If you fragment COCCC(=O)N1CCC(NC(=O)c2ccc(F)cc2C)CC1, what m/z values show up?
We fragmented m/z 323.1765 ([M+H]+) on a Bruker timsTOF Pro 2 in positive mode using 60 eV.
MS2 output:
(109.0453 1.00) [C7H6F+] (137.0403 0.52) [C8H6FO+] (83.0300 0.16)
Ion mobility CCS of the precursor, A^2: 176.5
